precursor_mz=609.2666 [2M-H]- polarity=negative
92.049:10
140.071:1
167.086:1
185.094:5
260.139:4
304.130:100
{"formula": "C15H19N3O4", "fragments": "304.130 C15H18N3O4-; 185.094 C8H13N2O3-; 92.049 C6H6N-", "smiles": "O=C(O)CN1CCCCC(NC(=O)Cc2cccnc2)C1=O", "instrument": "Bruker timsTOF Pro 2", "collision_energy": "20/40/60 eV combined", "ccs": "241.2"}
